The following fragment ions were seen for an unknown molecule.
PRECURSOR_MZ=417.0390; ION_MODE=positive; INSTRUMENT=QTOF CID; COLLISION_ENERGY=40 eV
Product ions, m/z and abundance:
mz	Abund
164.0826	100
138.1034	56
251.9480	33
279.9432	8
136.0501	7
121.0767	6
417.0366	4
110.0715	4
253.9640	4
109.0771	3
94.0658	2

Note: [M+H]+ assumed; M = 417.0390 - 1.0073 = 416.0317 Da.
Elemental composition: C18H17BrN4OS, +2.6 ppm, RDBE 12.
Key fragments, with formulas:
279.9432 C11H7BrNOS+, loss of C7H11N3
253.9640 C10H9BrNS+, loss of C8H9N3O
251.9480 C10H7BrNS+, loss of C8H11N3O
164.0826 C8H10N3O+, loss of C10H8BrNS
138.1034 C7H12N3+, loss of C11H6BrNOS
136.0501 C6H6N3O+, loss of C12H12BrNS
121.0767 C7H9N2+, loss of C11H9BrN2OS
110.0715 C5H8N3+, loss of C13H10BrNOS
109.0771 C6H9N2+, loss of C12H9BrN2OS
Fragment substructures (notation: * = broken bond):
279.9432 *C(=O)Cc1csc(-c2cccc(Br)c2)n1
253.9640 *Cc1csc(-c2cccc(Br)c2)n1
251.9480 *Cc1csc(-c2cccc(Br)c2)n1
164.0826 *C(=O)Nc1c2c(nn1C)CCC2
Result: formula C18H17BrN4OS, SMILES c1(CC(=O)Nc2c3c(nn2C)CCC3)csc(-c2cccc(Br)c2)n1
